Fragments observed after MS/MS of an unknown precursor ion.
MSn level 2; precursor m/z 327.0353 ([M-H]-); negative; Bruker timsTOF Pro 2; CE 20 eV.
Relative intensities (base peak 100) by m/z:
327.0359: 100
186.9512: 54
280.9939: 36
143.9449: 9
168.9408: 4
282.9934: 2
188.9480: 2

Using [M-H]-, the arithmetic 327.0353 + 1.0073 gives 328.0426 Da for M.
Elemental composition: C13H17BrN2O3, +1.0 ppm, RDBE 6.
My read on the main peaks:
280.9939 C11H10BrN2O2-, loss of ethanol (C2H6O)
186.9512 C5H4BrN2O-, loss of C8H12O2
168.9408 C5H2BrN2-, loss of C8H14O3
143.9449 C4H3BrN-, loss of C9H13NO3
Suggested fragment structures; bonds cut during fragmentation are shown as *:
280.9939 *C(=O)C1CCCN(C(=O)c2cc(Br)c[nH]2)C1
186.9512 *N(*)C(=O)c1cc(Br)c[nH]1
143.9449 *c1cc(Br)c[nH]1
In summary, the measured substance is CCOC(=O)C1CCCN(C(=O)c2cc(Br)c[nH]2)C1, of composition C13H17BrN2O3.
